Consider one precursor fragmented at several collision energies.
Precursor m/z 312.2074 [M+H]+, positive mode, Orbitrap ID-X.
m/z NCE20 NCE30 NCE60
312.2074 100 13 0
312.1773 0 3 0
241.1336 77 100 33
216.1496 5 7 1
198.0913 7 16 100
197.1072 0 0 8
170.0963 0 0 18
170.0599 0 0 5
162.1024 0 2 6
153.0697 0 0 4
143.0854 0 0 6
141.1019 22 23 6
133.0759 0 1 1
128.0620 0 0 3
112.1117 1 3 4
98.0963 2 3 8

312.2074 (C19H26N3O+) dominates at low energy and 198.0913 (C13H12NO+) at high energy.
1. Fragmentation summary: 241.1336 C15H17N2O+; 198.0913 C13H12NO+; 170.0963 C12H12N+; 141.1019 C7H13N2O+
2. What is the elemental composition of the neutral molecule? C19H25N3O
3. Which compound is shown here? 1-ETHYL-4-PHENYL-N-[2-(PYRROLIDIN-1-YL)ETHYL]-1H-PYRROLE-2-CARBOXAMIDE
4. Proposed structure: CCn1cc(-c2ccccc2)cc1C(=O)NCCN1CCCC1
